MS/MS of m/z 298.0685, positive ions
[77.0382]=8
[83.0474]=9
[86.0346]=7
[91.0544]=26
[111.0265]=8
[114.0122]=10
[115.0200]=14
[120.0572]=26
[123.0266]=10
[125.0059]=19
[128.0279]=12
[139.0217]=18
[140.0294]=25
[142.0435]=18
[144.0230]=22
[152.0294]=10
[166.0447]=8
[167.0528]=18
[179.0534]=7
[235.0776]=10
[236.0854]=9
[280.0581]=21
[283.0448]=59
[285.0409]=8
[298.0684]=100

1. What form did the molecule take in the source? [M+H]+
2. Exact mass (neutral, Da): 297.0606
3. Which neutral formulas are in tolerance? C12H15N3O2S2 (+2.2 ppm), C17H9F2NO2 (+3.7 ppm), C6H15ClF3N5OS (-8.7 ppm); 52 CHNOPSFCl formulas within 10 ppm
4. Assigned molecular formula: C12H15N3O2S2
5. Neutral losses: CH3 (a methyl radical) to 283.0448; H2O (water) to 280.0581
6. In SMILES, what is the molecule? CSc1ccc(OCCn2cnnc2S(C)=O)cc1
7. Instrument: Bruker timsTOF Pro 2
8. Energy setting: 20/40/60 eV combined
9. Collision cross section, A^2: 155.3
